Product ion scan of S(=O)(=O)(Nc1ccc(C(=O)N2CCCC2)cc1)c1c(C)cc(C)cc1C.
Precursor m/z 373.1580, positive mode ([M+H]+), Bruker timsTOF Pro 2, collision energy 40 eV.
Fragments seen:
98.061 2 C5H8NO+
119.037 16 C7H5NO+
119.086 9 C9H11+
120.045 13 C7H6NO+
161.108 2 C10H13N2+
190.111 100 C11H14N2O+
302.085 6 C16H16NO3S+
373.159 3 C20H25N2O3S+
